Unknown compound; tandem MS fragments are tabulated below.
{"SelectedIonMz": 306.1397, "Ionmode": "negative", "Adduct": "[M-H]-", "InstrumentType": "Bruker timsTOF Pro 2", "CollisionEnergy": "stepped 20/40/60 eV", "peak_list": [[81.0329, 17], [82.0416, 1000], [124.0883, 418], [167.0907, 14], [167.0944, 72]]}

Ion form [M-H]-; neutral M computed as 306.1397 + 1.0073 = 307.1470.
Taking C14H21N5OS from the 22 candidates at 10 ppm (+1.0 ppm error, RDBE 7).
Main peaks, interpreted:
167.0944 C7H11N4O-, loss of C7H9NS
124.0883 C6H10N3-, loss of C8H10N2OS
82.0416 C3H4N3-, loss of C11H16N2OS
Substructures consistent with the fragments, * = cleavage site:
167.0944 *NC(=O)Nc1ccnn1CCC
124.0883 *Nc1ccnn1CCC
82.0416 *Nc1ccnn1*
This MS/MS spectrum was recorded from N(CC(C)c1ncc(C)s1)C(=O)Nc1ccnn1CCC, which has the formula C14H21N5OS.
